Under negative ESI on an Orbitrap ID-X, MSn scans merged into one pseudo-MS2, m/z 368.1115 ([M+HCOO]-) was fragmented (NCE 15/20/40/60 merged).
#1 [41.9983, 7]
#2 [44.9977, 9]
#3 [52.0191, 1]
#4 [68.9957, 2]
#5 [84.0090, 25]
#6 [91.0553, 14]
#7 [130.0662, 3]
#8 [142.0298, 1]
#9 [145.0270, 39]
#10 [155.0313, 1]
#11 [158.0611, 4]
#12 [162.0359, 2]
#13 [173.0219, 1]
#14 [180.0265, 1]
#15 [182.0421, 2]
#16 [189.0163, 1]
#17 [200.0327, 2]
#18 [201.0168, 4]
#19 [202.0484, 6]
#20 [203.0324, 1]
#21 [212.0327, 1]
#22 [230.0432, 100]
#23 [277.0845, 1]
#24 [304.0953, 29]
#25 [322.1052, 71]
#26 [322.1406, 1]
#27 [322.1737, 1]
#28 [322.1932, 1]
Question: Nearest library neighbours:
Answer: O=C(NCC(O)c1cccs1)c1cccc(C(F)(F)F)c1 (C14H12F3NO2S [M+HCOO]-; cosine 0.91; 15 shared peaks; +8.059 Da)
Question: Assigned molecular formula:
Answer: C17H16F3NO2
Question: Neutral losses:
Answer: CH2O2 (formic acid from the adduct) to 322.1052
Question: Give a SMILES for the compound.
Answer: c1ccccc1CC(O)CNC(=O)c1cccc(C(F)(F)F)c1
Question: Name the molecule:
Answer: N-(2-hydroxy-3-phenylpropyl)-3-(trifluoromethyl)benzamide
